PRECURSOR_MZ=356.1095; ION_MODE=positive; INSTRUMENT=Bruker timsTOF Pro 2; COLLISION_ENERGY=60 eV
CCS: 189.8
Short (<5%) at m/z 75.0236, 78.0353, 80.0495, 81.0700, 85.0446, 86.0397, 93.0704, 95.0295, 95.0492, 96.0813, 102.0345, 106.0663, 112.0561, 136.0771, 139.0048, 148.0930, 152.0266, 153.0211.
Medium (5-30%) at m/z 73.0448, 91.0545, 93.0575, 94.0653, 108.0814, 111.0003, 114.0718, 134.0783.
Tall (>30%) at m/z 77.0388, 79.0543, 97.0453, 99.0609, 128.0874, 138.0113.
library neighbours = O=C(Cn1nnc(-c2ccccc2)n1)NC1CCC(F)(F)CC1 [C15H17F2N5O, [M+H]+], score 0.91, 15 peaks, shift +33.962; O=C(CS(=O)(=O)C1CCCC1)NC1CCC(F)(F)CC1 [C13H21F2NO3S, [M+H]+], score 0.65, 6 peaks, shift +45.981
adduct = [M+H]+
neutral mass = 355.1011
formula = C15H16ClF2N5O
fragments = 128.0874 C7H11FN+, 99.0609 C6H8F+, 97.0453 C6H6F+, 79.0543 C6H7+, 77.0388 C6H5+
diagnostic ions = 77.0388 = phenyl
smiles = O=C(Cn1nnc(-c2ccc(Cl)cc2)n1)NC1CCCC(F)(F)C1
